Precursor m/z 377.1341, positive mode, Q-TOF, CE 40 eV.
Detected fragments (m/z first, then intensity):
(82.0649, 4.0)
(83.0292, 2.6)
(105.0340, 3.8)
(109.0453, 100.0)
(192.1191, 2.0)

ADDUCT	[M+H]+
CANDIDATE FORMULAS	C13H27Cl2FN4OS (+0.4 ppm), C14H16F4N6O2 (-0.7 ppm), C10H23F2N6O3PS (+2.7 ppm), C19H21FN2O3S (+3.0 ppm), C15H23ClFN4O2P (+9.9 ppm); 126 CHNOPSFCl formulas within 10 ppm
FORMULA	C19H21FN2O3S
FRAGMENTS	109.0453 C7H6F+, 105.0340 C7H5O+, 82.0649 C5H8N+
SMILES	O=C(NC1CCN(S(=O)(=O)Cc2ccc(F)cc2)CC1)c1ccccc1
